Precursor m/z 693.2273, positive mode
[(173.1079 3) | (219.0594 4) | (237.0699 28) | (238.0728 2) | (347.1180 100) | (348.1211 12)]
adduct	[2M+H]+
formula	C16H18N4O3S
fragments	219.0594 C11H11N2OS+
name	3-({[1-(2,4-dimethylphenyl)-1H-imidazol-2-yl]sulfonyl}methyl)-5-ethyl-1,2,4-oxadiazole
smiles	CCc1nc(CS(=O)(=O)c2nccn2-c2ccc(C)cc2C)no1
instrument	Bruker timsTOF Pro 2
collision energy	40 eV
ccs	250.7
